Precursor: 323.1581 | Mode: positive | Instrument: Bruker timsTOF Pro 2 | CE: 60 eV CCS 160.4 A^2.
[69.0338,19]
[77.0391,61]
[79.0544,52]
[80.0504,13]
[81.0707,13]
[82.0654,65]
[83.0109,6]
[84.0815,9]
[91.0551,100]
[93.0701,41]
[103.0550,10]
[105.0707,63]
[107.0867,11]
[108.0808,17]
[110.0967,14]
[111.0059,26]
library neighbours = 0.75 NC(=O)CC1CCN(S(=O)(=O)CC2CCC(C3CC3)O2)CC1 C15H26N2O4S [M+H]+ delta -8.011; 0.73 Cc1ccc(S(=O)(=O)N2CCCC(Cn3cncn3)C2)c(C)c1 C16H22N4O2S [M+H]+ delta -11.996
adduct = [M+H]+
formula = C14H21F3N2O3
smiles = NC(=O)C1CCOC1CC1CCN(C(=O)CC(F)(F)F)CC1
